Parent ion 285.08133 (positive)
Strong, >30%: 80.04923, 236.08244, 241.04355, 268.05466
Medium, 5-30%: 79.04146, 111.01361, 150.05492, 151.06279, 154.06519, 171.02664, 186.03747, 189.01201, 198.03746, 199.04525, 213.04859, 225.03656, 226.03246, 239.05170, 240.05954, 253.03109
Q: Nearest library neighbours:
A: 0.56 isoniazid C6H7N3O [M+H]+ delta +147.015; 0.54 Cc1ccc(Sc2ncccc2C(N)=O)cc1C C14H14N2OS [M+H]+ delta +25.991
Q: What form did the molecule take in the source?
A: [M+H]+
Q: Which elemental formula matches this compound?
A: C14H12N4OS
Q: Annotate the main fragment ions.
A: 268.05466 C14H10N3OS+; 240.05954 C13H10N3S+; 80.04923 C5H6N+
Q: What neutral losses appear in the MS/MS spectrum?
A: H3N (ammonia) to 268.05466
Q: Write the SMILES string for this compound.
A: Cc1ccc2[nH]c(N)nc(=O)c2c1Sc1ccncc1
Q: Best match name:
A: Nolatrexed
Q: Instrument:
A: Orbitrap ID-X
Q: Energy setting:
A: 60% (normalized)
